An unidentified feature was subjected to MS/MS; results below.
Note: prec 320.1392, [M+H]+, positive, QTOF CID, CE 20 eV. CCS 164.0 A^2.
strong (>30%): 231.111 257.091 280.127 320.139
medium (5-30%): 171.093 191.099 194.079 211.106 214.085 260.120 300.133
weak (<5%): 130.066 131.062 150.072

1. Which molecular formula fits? C14H17F4N3O
2. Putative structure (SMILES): FC(F)(F)c1ccccc1N1CCC(NC(=O)NCCF)C1
